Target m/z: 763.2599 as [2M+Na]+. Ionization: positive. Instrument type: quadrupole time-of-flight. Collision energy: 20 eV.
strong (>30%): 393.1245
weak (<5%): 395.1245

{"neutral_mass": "370.1351", "formula": "C20H22N2O3S", "precursor_ion": "C40H44N4NaO6S2+"}
